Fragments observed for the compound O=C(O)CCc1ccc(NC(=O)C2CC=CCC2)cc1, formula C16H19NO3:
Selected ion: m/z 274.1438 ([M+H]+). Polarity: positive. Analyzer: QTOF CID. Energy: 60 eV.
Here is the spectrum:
strong (>30%): 77.0387 [C6H5+] 79.0545 [C6H7+] 81.0700 [C6H9+] 91.0546 [C7H7+] 106.0653 [C7H8N+] 118.0654 [C8H8N+]
medium (5-30%): 94.0657 [C6H8N+] 103.0546 [C8H7+] 107.0496 [C7H7O+] 116.0495 [C8H6N+] 117.0577 [C8H7N+] 122.0602 [C7H8NO+] 143.0736 [C10H9N+]
weak (<5%): 65.0384 [C5H5+] 130.0665 [C9H8N+] 132.0447 [C8H6NO+]
Collision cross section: 169.0
